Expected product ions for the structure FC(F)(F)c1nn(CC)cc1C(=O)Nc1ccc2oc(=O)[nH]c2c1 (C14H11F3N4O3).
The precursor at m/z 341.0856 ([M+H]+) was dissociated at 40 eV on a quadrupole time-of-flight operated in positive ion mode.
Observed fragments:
    301.0741=100
    273.0421=43
    163.0121=32
    106.0293=28
    191.0441=23
    134.0247=17
    273.0786=16
    253.0356=12
    230.0728=10
    78.0345=8
    162.0298=6
    120.0208=5
CCS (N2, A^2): 175.5
